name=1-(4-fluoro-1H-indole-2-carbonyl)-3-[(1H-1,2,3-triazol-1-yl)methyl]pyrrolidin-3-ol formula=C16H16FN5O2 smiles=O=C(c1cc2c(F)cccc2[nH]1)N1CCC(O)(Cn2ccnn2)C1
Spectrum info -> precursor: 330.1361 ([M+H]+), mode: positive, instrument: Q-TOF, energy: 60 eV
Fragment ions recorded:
strong (>30%): 107.030 134.040 [C8H5FN+]
medium (5-30%): 82.066 [C5H8N+] 162.036 [C9H5FNO+]
Collision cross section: 176.2
